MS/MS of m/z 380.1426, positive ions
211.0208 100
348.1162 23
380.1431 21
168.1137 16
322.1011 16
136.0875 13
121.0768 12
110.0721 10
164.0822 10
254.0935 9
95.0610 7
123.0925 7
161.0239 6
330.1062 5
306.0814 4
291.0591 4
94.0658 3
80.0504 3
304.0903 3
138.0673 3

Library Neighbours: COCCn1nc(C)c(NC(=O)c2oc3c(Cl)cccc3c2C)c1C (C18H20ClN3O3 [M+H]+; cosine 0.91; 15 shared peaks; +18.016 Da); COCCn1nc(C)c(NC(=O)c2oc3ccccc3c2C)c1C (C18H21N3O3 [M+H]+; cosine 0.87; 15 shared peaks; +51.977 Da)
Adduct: [M+H]+
Candidate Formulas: C18H19F2N3O4 (+2.5 ppm), C16H24F3N3S2 (-2.8 ppm), C26H18FNO (-5.1 ppm), C13H26ClN7S2 (-7.0 ppm), C11H24F3N5O2S2 (+7.8 ppm); 111 CHNOPSFCl formulas within 10 ppm
Formula: C18H19F2N3O4
Fragments: 348.1162 C17H16F2N3O3+, 211.0208 C10H5F2O3+, 168.1137 C8H14N3O+
Smiles: COCCn1nc(C)c(NC(=O)c2cc3ccc(OC(F)F)cc3o2)c1C
Name: 6-(difluoromethoxy)-N-[1-(2-methoxyethyl)-3,5-dimethyl-1H-pyrazol-4-yl]-1-benzofuran-2-carboxamide
Instrument: Bruker timsTOF Pro 2
Collision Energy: 40 eV
Ccs: 197.9
